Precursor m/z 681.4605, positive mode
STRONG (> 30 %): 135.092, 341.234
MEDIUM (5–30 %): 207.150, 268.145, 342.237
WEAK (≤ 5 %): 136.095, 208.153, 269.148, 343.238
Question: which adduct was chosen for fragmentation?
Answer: [2M+H]+
Question: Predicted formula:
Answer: C20H28N4O
Question: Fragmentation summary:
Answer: 341.234 C20H29N4O+, 268.145 C16H18N3O+, 207.150 C12H19N2O+, 135.092 C8H11N2+
Question: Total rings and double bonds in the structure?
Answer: 9
Question: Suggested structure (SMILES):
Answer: CCN(CC)C(=O)c1ccc(CNC2CCCc3c2cnn3C)cc1
Question: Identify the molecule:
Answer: N,N-diethyl-4-{[(1-methyl-4,5,6,7-tetrahydro-1H-indazol-4-yl)amino]methyl}benzamide
Question: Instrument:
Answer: Bruker timsTOF Pro 2
Question: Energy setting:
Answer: stepped 20/40/60 eV
Question: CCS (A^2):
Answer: 261.5
